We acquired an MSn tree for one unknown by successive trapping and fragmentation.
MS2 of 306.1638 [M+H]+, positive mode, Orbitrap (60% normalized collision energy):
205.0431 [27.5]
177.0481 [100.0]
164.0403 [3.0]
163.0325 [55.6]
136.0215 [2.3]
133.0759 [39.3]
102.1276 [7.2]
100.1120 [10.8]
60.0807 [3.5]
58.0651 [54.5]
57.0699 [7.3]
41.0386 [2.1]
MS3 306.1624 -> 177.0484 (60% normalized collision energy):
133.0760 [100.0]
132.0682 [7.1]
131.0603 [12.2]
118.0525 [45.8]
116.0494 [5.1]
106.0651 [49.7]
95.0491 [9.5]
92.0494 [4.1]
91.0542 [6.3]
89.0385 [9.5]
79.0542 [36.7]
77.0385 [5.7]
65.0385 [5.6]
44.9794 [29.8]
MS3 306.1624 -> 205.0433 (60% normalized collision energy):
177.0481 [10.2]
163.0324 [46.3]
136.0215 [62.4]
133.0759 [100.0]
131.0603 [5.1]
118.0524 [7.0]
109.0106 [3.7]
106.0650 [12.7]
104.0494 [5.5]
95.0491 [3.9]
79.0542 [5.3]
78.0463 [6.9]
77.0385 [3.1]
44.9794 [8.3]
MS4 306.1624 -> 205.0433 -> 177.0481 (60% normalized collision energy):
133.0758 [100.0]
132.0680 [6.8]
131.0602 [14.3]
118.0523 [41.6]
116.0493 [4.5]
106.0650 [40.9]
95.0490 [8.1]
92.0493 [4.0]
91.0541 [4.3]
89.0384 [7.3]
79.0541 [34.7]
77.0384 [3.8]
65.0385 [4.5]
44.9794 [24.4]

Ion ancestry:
C16H24N3OS+ -(C7H15NO)-> C9H9N2S+
C16H24N3OS+ -(C6H15N)-> C10H9N2OS+ -(CO)-> C9H9N2S+
Formula	C16H23N3OS
Smiles	Cc1ccc2nc(SCC(=O)N(C(C)C)C(C)C)[nH]c2c1
